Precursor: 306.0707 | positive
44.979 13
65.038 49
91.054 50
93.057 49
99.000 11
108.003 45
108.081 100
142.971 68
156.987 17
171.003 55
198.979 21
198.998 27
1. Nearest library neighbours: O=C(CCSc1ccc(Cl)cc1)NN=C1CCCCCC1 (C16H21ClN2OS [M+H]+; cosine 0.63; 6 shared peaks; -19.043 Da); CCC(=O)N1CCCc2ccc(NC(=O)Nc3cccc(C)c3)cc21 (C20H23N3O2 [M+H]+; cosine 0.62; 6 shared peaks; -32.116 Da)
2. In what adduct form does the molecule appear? [M+H]+
3. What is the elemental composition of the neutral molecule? C16H16ClNOS
4. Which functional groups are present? amide, thioether, benzene ring, aryl chloride
5. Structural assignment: Cc1ccc(NC(=O)CCSc2ccc(Cl)cc2)cc1
6. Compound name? 3-[(4-chlorophenyl)sulfanyl]-N-(4-methylphenyl)propanamide
7. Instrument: Orbitrap ID-X, MSn scans merged into one pseudo-MS2
8. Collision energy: stepped or merged NCE 15/20/40/60
